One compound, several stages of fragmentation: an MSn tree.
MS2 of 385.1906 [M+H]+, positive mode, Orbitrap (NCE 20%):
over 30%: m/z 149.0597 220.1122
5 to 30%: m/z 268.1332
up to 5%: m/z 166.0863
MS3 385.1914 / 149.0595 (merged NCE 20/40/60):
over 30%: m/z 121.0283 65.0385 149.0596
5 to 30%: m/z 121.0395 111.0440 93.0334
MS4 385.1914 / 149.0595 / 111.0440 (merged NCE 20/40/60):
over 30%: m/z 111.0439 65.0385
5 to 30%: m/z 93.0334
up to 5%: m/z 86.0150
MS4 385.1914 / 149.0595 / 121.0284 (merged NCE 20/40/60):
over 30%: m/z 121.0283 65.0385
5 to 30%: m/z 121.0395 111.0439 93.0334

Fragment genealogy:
C25H25N2O2+, minus C16H16N2 gives C9H9O2+, minus C3H2 gives C6H7O2+
C25H25N2O2+, minus C16H16N2 gives C9H9O2+, minus C2H4 gives C7H5O2+
Q: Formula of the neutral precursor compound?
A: C25H24N2O2
Q: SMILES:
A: CCOc1ccc(C(=O)NCC(c2ccccc2)c2c[nH]c3ccccc23)cc1
